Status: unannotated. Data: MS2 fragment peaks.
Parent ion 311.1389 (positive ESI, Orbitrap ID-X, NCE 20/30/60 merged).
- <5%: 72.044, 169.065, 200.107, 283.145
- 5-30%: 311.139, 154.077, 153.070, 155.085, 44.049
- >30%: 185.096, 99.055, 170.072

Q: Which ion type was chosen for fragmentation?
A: [M+H]+
Q: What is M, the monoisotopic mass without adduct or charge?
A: 310.1317
Q: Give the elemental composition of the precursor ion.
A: C18H19N2O3+
Q: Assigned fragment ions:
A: 185.096 C13H13O+, 170.072 C12H10O+, 155.085 C12H11+, 154.077 C12H10+, 153.070 C12H9+, 99.055 C4H7N2O+, 72.044 C3H6NO+, 44.049 C2H6N+
Q: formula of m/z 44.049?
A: C2H6N+
Q: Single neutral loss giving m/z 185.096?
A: C5H6N2O2
Q: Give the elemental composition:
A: C18H18N2O3
Q: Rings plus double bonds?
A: 11
Q: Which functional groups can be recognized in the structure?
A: amide; methoxy; benzene ring
Q: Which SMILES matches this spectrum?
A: COc1ccc2cc(C(C)C(=O)Nc3cc(C)on3)ccc2c1
